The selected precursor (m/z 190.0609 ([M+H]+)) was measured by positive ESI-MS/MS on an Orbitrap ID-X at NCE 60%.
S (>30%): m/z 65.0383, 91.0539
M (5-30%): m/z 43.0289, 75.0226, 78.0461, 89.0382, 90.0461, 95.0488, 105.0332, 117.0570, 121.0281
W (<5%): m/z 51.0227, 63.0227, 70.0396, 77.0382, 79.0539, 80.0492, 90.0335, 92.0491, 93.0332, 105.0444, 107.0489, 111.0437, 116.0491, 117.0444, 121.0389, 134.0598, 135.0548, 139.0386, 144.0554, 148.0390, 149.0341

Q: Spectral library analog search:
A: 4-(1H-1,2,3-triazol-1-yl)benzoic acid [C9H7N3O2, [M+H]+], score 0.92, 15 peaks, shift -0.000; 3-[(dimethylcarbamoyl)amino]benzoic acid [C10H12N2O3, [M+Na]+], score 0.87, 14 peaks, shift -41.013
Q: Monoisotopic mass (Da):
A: 189.0538
Q: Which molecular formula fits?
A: C9H7N3O2
Q: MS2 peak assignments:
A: 95.0488 C6H7O+; 89.0382 C7H5+; 78.0461 C6H6+
Q: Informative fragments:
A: 105.0332 = benzoyl; 77.0382 = phenyl
Q: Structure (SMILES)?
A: O=C(O)c1cccc(-n2ccnn2)c1
